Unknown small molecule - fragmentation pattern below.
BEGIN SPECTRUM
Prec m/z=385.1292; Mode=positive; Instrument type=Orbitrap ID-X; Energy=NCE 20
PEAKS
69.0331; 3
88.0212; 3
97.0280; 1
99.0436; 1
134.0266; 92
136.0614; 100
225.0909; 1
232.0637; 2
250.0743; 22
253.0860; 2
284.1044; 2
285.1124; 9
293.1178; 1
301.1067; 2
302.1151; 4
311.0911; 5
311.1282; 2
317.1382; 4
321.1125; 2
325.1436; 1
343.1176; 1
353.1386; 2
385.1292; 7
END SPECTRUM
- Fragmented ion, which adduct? [M+H]+
- What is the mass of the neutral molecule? 384.1216
- What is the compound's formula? C14H20N6O5S
- From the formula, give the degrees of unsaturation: 8
- Chemical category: 5-deoxy-5-thionucleosides
- Natural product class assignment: Carbohydrates / Nucleosides / Purine nucleos(t)ides
- Name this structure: S-adenosylhomocysteine
- Deduced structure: c1nc2c(N)ncnc2n1C1OC(CSCCC(N)C(=O)O)C(O)C1O
- Taxa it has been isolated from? Homo sapiens, Arabidopsis thaliana
